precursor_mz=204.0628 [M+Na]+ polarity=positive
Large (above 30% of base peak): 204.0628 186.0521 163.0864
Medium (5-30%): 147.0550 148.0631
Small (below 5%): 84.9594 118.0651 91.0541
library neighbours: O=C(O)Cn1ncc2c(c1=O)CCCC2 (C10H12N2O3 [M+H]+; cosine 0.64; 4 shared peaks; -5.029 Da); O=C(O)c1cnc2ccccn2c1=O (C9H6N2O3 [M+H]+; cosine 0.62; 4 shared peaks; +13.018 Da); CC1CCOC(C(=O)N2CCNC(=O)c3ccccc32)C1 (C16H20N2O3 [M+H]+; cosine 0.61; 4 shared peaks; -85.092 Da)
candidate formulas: C7H13F2NS (-0.5 ppm), C9H11NO3 (-1.7 ppm), C4H12ClN5O (+3.0 ppm)
formula: C9H11NO3
fragments: 186.0521 C9H9NNaO2+
neutral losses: H2O (water) to 186.0521
smiles: CC(C)c1ccc(C(=O)O)c(=O)[nH]1
instrument: Orbitrap ID-X, MSn scans merged into one pseudo-MS2
collision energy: merged NCE 20/30/40/60
